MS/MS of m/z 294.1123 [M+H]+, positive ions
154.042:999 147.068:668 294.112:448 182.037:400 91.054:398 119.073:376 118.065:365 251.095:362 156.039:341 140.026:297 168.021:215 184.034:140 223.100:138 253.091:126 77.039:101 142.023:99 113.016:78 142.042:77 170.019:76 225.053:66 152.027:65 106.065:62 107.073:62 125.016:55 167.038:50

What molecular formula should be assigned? C13H16ClN5O. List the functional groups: amide, benzene ring, aryl chloride. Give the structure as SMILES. Cc1ccc(NC(=O)Cn2nnnc2C(C)C)c(Cl)c1. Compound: N-(2-chloro-4-methylphenyl)-2-[5-(propan-2-yl)-1H-1,2,3,4-tetrazol-1-yl]acetamide. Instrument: Bruker timsTOF Pro 2. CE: 20/40/60 eV combined. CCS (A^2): 168.8.
